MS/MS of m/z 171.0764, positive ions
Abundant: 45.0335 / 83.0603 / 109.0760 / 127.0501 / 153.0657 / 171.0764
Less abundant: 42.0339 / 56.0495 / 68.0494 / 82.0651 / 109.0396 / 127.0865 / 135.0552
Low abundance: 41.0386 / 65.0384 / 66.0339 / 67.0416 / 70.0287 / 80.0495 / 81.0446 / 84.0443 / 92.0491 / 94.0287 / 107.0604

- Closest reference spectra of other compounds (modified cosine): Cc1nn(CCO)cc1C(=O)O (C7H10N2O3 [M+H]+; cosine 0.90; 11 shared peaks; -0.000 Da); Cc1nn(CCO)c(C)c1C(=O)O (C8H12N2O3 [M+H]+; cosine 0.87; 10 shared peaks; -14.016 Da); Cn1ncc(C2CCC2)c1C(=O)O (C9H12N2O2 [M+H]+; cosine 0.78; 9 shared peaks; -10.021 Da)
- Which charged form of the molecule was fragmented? [M+H]+
- Neutral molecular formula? C7H10N2O3
- Precursor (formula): C7H11N2O3+
- Main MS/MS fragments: 153.0657 C7H9N2O2+; 127.0501 C5H7N2O2+; 109.0760 C6H9N2+
- Which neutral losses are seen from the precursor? H2O (water) to 153.0657
- Chemical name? 1-(2-hydroxyethyl)-5-methyl-1H-pyrazole-4-carboxylic acid
- What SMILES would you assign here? Cc1c(C(=O)O)cnn1CCO
- Instrument: Orbitrap ID-X
- Which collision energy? NCE 30
